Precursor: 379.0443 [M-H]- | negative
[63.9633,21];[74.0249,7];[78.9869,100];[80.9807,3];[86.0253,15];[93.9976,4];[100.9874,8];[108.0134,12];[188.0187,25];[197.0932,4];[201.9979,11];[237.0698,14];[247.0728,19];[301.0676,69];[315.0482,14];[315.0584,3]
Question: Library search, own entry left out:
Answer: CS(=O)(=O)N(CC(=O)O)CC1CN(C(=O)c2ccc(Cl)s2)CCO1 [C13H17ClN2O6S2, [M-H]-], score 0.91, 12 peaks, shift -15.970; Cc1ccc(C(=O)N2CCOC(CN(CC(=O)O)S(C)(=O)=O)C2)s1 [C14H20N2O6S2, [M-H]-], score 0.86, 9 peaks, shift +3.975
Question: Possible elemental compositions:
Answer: C21H13FO4S (-0.7 ppm), C13H17FN2O6S2 (+1.0 ppm), C14H16ClF2N2O4P (+3.0 ppm), C9H8F4N10OS (-6.2 ppm), C14H7F3N6O4 (+9.2 ppm); 195 CHNOPSFCl formulas within 10 ppm
Question: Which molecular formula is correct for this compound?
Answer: C13H17FN2O6S2
Question: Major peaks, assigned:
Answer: 301.0676 C12H14FN2O4S-; 188.0187 C7H7FNO2S-; 86.0253 C3H4NO2-; 78.9869 CH3O2S-; 63.9633 O2S-
Question: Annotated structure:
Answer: CS(=O)(=O)N(CC(=O)O)CC1CN(C(=O)c2ccc(F)s2)CCO1
Question: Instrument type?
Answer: Bruker timsTOF Pro 2
Question: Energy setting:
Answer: 40 eV
Question: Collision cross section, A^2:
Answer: 177.5
